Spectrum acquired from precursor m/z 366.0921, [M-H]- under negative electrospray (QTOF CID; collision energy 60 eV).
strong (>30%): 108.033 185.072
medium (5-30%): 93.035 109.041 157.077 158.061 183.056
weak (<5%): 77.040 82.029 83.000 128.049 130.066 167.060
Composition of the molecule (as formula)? C19H17N3O3S
Exercise: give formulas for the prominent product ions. 185.072 C11H9N2O-; 157.077 C10H9N2-; 108.033 C5H4N2O-
Substructure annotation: amide; benzene ring; pyridine; thiophene
Structural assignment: O=C(CCNC(=O)c1cccs1)Nc1cccnc1Oc1ccccc1
